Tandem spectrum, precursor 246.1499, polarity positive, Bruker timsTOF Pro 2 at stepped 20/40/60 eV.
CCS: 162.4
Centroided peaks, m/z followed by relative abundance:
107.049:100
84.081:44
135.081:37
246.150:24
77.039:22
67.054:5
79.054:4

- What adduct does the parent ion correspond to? [M+H-H2O]+
- How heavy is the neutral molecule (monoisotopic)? 263.1521
- Composition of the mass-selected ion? C15H20NO2+
- Which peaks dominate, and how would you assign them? 135.081 C9H11O+; 107.049 C7H7O+; 84.081 C5H10N+; 77.039 C6H5+; 67.054 C5H7+
- Fragment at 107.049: C7H7O+
- Mass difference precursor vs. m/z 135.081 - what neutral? C6H9NO
- Indicative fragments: 107.049 = hydroxybenzyl, 77.039 = phenyl
- Molecular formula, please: C15H21NO3
- IHD? 6
- What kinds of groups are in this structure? amide, alcohol, benzene ring
- Structure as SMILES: C(=O)(Cc1ccc(OCC)cc1)NCC1(O)CCC1
